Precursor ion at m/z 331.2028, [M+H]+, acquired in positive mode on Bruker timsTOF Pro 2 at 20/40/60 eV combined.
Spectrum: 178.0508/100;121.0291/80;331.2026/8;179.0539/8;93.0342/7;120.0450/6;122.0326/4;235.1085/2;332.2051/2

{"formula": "C19H26N2O3", "smiles": "CC1CCC(N(C(=O)c2ccc(OCC(N)=O)cc2)C2CC2)CC1"}
